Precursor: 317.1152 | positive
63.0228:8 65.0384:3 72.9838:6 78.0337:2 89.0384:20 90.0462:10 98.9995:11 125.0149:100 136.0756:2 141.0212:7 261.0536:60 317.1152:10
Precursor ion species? [M+H]+. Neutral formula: C16H17ClN4O. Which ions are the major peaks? 261.0536 C12H10ClN4O+, 125.0149 C7H6Cl+, 90.0462 C7H6+, 89.0384 C7H5+. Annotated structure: CC(C)(C)n1ncc2c(=O)n(Cc3ccccc3Cl)cnc21. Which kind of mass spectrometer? Orbitrap ID-X, MSn scans merged into one pseudo-MS2. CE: NCE 20/30/40/45/60 merged.
